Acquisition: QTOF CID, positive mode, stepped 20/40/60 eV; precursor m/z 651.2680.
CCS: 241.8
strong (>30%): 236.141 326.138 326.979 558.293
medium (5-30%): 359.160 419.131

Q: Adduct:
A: [2M+H]+
Q: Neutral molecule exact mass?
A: 325.1314
Q: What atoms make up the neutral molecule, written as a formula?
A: C19H19NO4
Q: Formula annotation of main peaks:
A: 326.138 C19H20NO4+
Q: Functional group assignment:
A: carboxylic acid, amide, methoxy, benzene ring
Q: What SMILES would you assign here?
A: COc1cccc(C(NC(=O)c2cccc3c2CCC3)C(=O)O)c1
